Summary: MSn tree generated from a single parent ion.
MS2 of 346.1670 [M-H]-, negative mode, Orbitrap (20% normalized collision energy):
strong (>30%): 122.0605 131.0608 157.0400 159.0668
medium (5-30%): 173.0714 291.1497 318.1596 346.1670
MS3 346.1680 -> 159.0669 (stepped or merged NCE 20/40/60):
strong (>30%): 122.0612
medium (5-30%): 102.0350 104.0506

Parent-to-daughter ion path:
C20H20N5O- -(C12H13NO)-> C8H7N4-
1. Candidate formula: C20H21N5O
2. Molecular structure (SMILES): CC1(c2ccccc2)CC(NC(=O)Cc2ccc(-n3cnnn3)cc2)C1
